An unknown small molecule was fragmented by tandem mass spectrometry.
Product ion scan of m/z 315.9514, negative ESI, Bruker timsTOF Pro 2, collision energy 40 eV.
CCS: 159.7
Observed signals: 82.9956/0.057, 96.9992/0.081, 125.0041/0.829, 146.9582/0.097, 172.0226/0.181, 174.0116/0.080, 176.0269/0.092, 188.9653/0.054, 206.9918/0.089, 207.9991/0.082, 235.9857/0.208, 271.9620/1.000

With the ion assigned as [M-H]-, the free molecule has mass 315.9514 + 1.0073 = 316.9587.
Accurate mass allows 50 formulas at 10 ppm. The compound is C11H8ClNO4S2 (+1.1 ppm, 8 rings plus double bonds).
Candidate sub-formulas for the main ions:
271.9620 C10H7ClNO2S2-, loss of carbon dioxide (CO2)
235.9857 C10H6NO2S2-, loss of CHClO2
146.9582 C4H3O2S2-, loss of C7H4ClNO2
82.9956 C4H3S-, loss of C7H4ClNO4S
Each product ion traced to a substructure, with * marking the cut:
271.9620 *c1c(Cl)cccc1NS(=O)(=O)c1ccsc1
235.9857 *c1cccc(NS(=O)(=O)c2ccsc2)c1*
146.9582 *S(=O)(=O)c1ccsc1
82.9956 *c1ccsc1
The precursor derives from 2-chloro-6-(thiophene-3-sulfonamido)benzoic acid (C11H8ClNO4S2), SMILES O=C(O)c1c(Cl)cccc1NS(=O)(=O)c1ccsc1.
